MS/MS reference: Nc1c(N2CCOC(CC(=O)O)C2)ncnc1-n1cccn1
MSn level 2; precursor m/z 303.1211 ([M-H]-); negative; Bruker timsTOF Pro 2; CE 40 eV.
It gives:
133.0474: 0.14; 158.0467: 0.21 C7H4N5-; 176.0582: 0.68; 185.0583: 1.00 C8H5N6-; 198.0719: 0.29; 199.0736: 0.41 C9H7N6-; 213.0900: 0.18 C10H9N6-; 225.0898: 0.22 C11H9N6-
Collision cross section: 173.2
